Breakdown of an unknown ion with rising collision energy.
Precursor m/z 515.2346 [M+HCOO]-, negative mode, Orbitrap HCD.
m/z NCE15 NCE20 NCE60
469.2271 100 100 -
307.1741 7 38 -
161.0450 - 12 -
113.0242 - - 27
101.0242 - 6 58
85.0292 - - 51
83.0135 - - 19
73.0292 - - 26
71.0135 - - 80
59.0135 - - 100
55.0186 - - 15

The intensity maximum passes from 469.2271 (C20H37O12-) at low energy to 59.0135 (C2H3O2-) at high energy.
FRAGMENTS: 469.2271 C20H37O12-; 307.1741 C14H27O7-; 161.0450 C6H9O5-; 113.0242 C5H5O3-; 101.0242 C4H5O3-; 85.0292 C4H5O2-; 83.0135 C4H3O2-; 73.0292 C3H5O2-
FORMULA: C20H38O12
CLASS: Fatty acyl glycosides
SMILES: CC(C)CCC(O)CCOC1OC(CO)C(O)C(O)C1OC1OC(CO)C(O)C(O)C1O
